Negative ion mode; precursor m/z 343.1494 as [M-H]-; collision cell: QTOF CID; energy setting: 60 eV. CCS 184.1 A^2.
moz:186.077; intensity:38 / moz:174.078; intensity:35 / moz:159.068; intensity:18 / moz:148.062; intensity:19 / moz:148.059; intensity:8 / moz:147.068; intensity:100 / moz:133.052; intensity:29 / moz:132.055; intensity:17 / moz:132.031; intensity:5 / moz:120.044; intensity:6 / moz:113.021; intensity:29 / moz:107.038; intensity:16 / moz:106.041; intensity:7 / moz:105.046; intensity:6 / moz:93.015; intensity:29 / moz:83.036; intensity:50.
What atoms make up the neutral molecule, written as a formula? C17H18F2N6
Which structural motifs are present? tertiary amine, benzene ring, pyrrolidine, pyrimidine, aryl fluoride
Structure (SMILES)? Cc1cc(NC2CCN(C)C2c2ccc(F)c(F)c2)n2ncnc2n1
